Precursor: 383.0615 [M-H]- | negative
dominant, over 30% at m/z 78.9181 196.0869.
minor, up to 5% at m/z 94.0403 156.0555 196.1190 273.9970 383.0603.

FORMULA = C17H17BrN6
FRAGMENTS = 273.9970 C12H9BrN3-; 196.0869 C12H10N3-; 78.9181 Br-
SMILES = Cc1nc2nc(NC3CN(c4cnccn4)C3)ccc2c(C)c1Br
NAME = 6-bromo-5,7-dimethyl-N-[1-(pyrazin-2-yl)azetidin-3-yl]-1,8-naphthyridin-2-amine
INSTRUMENT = Orbitrap ID-X
COLLISION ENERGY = NCE 15/20/60 merged
